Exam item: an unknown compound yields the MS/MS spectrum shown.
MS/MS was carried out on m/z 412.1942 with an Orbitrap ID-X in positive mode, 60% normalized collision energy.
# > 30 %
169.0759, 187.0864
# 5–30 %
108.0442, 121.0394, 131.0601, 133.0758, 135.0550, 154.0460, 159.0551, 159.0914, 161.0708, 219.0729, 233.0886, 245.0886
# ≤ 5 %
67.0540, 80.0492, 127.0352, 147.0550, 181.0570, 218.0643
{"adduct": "[M+H]+", "formula": "C22H23F2N5O", "smiles": "C1(c2ncc(-c3ccc(F)c(F)c3)[nH]2)CCN(c2ncccc2C(=O)N(C)C)CC1"}
